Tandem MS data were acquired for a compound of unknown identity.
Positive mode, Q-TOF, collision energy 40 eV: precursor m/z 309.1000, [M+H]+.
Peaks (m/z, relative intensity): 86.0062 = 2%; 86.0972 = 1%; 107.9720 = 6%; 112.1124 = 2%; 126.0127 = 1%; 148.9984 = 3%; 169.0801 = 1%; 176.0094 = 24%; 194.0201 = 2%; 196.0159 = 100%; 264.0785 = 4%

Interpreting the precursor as [M+H]+ gives M = 309.1000 - 1.0073, i.e. 308.0927 Da.
10 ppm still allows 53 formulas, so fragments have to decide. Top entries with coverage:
C15H17ClN2O3 -0.2 ppm, 98%
C14H17N2O4P +0.4 ppm, 98%
C11H15F3N4OS +2.8 ppm, 100%
C10H17ClF4N2O2 +4.1 ppm, 100%
C8H14ClFN8O2 +4.9 ppm, 99%
The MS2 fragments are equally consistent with C11H15F3N4OS and with C10H17ClF4N2O2; C11H15F3N4OS is the formula (+2.8 ppm, RDBE 5).
Reading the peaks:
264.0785 C10H13F3N3S+, loss of formamide (or NH3 + CO) (CH3NO)
196.0159 C5H5F3N3S+, loss of C6H11NO
176.0094 C5H4F2N3S+, loss of C6H12FNO
Formula C11H15F3N4OS - structure CC(C)CC1C(=O)NCCN1c1nc(C(F)(F)F)ns1.
